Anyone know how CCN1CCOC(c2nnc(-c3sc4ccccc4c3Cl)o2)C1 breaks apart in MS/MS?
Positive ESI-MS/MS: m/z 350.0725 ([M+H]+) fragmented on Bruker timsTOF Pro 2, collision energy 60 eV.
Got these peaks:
Ion at 72.081, int. 10 "C4H10N+"
Ion at 84.082, int. 62 "C5H10N+"
Ion at 85.040, int. 17 "C3H5N2O+"
Ion at 86.097, int. 15 "C5H12N+"
Ion at 97.040, int. 10 "C4H5N2O+"
Ion at 100.076, int. 100 "C5H10NO+"
Ion at 114.092, int. 32 "C6H12NO+"
Ion at 154.973, int. 7
Ion at 159.014, int. 6
Ion at 166.972, int. 14 "C8H4ClS+"
Ion at 192.975, int. 31
Ion at 194.968, int. 16
Collision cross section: 189.0
